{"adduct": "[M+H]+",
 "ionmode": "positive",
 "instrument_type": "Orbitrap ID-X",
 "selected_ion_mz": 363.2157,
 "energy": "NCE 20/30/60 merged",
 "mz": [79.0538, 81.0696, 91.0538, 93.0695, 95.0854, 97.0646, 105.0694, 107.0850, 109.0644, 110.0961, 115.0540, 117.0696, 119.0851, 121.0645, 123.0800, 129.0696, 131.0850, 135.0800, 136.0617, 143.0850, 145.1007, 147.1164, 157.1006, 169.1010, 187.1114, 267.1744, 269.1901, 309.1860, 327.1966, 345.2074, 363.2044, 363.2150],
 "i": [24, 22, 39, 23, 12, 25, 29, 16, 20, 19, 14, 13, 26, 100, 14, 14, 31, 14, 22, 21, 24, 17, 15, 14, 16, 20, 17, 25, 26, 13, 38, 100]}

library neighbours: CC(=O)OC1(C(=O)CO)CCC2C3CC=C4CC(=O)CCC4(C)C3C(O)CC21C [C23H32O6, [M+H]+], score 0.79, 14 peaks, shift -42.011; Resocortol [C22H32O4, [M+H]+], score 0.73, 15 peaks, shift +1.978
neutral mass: 362.2093
formula: C21H30O5
fragments: 145.1007 C11H13+, 131.0850 C10H11+, 121.0645 C8H9O+, 119.0851 C9H11+, 105.0694 C8H9+, 97.0646 C6H9O+, 91.0538 C7H7+, 79.0538 C6H7+
class: Hydroxysteroids
np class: Terpenoids > Steroids > Pregnane steroids
smiles: C1CC2(C)C(=CC1=O)CCC1C2C(O)CC2(C)C1CCC2(O)C(=O)CO
name: hydrocortisone
main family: Hominidae
